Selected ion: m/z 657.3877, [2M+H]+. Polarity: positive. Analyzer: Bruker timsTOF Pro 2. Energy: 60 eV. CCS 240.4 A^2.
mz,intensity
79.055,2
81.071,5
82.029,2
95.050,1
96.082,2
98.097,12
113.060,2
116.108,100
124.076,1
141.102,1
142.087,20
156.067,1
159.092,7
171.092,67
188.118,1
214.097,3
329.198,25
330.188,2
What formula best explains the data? C18H24N4O2. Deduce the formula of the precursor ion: C36H49N8O4+. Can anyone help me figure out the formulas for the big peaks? 329.198 C18H25N4O2+, 171.092 C11H11N2+, 142.087 C7H12NO2+, 116.108 C6H14NO+, 98.097 C6H12N+. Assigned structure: CC1CN(C(=O)NCc2cccc(-c3cnn(C)c3)c2)CC1CO.
